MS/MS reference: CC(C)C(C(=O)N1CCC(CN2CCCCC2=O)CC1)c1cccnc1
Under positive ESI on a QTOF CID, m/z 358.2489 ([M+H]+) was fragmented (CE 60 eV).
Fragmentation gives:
mz 84.0816 intensity 12 C5H10N+
mz 92.0502 intensity 100 C6H6N+
mz 96.0815 intensity 2 C6H10N+
mz 98.0974 intensity 65 C6H12N+
mz 100.0767 intensity 3 C5H10NO+
mz 106.0660 intensity 12 C7H8N+
mz 112.0765 intensity 7 C6H10NO+
mz 118.0660 intensity 18 C8H8N+
mz 119.0738 intensity 12 C8H9N+
mz 120.0453 intensity 6 C7H6NO+
mz 120.0814 intensity 16 C8H10N+
mz 134.0974 intensity 19 C9H12N+
mz 162.0922 intensity 6 C10H12NO+
mz 180.1388 intensity 6 C11H18NO+
